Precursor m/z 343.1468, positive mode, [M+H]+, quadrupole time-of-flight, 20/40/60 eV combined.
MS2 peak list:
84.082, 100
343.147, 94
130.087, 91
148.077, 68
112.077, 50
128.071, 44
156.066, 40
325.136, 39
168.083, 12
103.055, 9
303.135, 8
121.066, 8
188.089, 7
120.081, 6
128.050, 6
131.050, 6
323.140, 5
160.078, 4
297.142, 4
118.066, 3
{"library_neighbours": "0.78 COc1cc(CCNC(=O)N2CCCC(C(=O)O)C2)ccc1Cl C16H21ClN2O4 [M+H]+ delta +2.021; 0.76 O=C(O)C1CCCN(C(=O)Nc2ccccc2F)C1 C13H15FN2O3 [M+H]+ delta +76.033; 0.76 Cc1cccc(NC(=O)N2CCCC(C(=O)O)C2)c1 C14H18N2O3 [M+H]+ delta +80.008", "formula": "C16H20F2N2O4", "groups": "carboxylic acid, urea, benzene ring, piperidine", "smiles": "O=C(O)C1CCCN(C(=O)NCCc2ccccc2OC(F)F)C1"}
